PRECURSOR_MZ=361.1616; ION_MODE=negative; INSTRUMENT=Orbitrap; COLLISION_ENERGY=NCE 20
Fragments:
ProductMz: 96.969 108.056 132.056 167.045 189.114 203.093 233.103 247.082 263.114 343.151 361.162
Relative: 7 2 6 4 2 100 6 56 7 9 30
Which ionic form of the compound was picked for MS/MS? [M-H]-
Formula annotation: C16H22N6O4
Based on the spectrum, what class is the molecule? Organic acids and derivatives > Carboxylic acids and derivatives > Amino acids, peptides, and analogues
Compound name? protirelin
Structure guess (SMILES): NC(=O)C1CCCN1C(=O)C(Cc1cnc[nH]1)NC(=O)C1CCC(=O)N1
It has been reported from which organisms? Homo sapiens
